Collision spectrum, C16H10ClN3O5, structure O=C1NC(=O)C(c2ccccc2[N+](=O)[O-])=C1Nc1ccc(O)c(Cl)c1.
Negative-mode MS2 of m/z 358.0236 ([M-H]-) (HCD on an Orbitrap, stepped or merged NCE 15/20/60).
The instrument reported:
peak 358.022 / 100 (C16H9ClN3O5-); peak 314.033 / 31 (C15H9ClN3O3-); peak 311.022 / 17 (C16H8ClN2O3-); peak 297.030 / 65 (C15H8ClN3O2-); peak 296.022 / 16 (C15H7ClN3O2-); peak 286.038 / 9 (C14H9ClN3O2-); peak 278.056 / 9 (C15H8N3O3-); peak 272.011 / 65 (C14H7ClNO3-); peak 271.027 / 87 (C14H8ClN2O2-); peak 268.027 / 14 (C14H7ClN3O-); peak 235.051 / 20 (C14H7N2O2-); peak 182.996 / 13; peak 167.986 / 22; peak 165.994 / 15; peak 151.991 / 82; peak 146.025 / 11 (C8H4NO2-); peak 118.030 / 22 (C7H4NO-); peak 116.014 / 9 (C7H2NO-); peak 102.035 / 17 (C7H4N-); peak 41.998 / 83 (CNO-)
